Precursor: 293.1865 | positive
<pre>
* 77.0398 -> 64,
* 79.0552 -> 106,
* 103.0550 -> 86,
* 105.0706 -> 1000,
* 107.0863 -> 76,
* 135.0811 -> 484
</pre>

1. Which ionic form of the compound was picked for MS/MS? [M+H]+
2. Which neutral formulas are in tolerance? C16H24N2O3 (+1.8 ppm), C14H26F2N2S (+2.6 ppm), C15H29ClO3 (-4.4 ppm), C16H24F4 (-7.5 ppm); 13 CHNOPSFCl formulas within 10 ppm
3. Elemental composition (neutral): C16H24N2O3
4. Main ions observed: 135.0811 C9H11O+, 107.0863 C8H11+, 105.0706 C8H9+, 103.0550 C8H7+, 79.0552 C6H7+
5. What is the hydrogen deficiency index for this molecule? 6
6. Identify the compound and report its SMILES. COCC1(C(N)=O)CCCN1Cc1cc(C)ccc1OC
7. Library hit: 1-[(2-methoxy-5-methylphenyl)methyl]-2-(methoxymethyl)pyrrolidine-2-carboxamide
8. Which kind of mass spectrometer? Bruker timsTOF Pro 2
9. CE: 40 eV
10. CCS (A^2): 166.8
